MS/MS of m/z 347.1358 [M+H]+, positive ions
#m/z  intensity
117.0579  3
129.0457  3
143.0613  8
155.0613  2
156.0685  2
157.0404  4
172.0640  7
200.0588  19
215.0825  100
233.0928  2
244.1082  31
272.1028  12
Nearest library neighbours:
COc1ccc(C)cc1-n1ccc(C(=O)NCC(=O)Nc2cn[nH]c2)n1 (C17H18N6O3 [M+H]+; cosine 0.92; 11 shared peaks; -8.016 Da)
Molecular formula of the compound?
C16H18N4O5
Formula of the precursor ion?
C16H19N4O5+
Substructure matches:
carboxylic acid; amide; methoxy; benzene ring; pyrazole
Suggested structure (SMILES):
COc1ccc(C)cc1-n1ccc(C(=O)NCC(=O)NCC(=O)O)n1
Instrument:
Bruker timsTOF Pro 2
Which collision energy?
stepped 20/40/60 eV
CCS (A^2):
190.6
